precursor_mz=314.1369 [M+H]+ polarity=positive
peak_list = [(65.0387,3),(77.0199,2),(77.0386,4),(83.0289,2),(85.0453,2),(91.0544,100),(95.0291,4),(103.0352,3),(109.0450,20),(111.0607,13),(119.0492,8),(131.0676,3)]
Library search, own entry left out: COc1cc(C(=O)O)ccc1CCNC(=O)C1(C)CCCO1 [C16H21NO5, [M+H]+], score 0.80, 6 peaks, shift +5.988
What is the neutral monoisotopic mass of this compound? 313.1290
Candidate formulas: C8H21Cl2N9 (-0.2 ppm), C12H24ClNO6 (+1.3 ppm), C16H18F3NO2 (+2.1 ppm), C12H25FNO3PS (+6.2 ppm); 41 CHNOPSFCl formulas within 10 ppm
Assigned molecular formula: C16H18F3NO2
What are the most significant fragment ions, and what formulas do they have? 131.0676 C7H9F2+, 119.0492 C8H7O+, 111.0607 C7H8F+, 109.0450 C7H6F+, 103.0352 C5H5F2+, 91.0544 C7H7+, 77.0386 C6H5+, 65.0387 C5H5+
Informative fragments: 91.0544 = benzyl/tropylium; 77.0386 = phenyl
Structure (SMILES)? O=C(NC1CCCCC1C(F)(F)F)C1Cc2ccccc2O1
MS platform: Bruker timsTOF Pro 2
CE: 60 eV
CCS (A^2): 166.1
